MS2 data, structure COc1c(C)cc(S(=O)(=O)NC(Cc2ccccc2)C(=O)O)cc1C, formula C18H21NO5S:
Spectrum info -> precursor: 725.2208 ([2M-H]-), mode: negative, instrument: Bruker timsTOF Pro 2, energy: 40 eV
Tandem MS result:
{"ms2": [[199.0431, 20, "C9H11O3S-"], [214.0550, 3, "C9H12NO3S-"], [362.1062, 100, "C18H20NO5S-"]]}
